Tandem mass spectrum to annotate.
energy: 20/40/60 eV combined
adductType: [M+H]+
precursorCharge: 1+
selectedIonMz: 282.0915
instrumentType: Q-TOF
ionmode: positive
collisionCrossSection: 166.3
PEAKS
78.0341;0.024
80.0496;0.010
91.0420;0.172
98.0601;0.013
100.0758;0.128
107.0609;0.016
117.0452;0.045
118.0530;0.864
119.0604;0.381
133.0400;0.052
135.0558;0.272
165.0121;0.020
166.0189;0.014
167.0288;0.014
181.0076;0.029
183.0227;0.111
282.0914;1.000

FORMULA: C12H15N3O3S
GROUPS: sulfonamide; pyridine; morpholine
SMILES: C1C(C)OCCN1S(=O)(=O)c1c[nH]c2ncccc12
